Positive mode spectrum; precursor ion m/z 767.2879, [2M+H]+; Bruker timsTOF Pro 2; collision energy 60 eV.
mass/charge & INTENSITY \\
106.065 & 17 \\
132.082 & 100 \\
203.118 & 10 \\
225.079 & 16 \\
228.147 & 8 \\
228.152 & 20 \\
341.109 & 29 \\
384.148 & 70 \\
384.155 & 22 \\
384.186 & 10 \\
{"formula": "C21H22ClN3O2", "rdbe": "12", "smiles": "O=C1Nc2ccccc2CCC1N1CCN(C(=O)c2cccc(Cl)c2)CC1"}
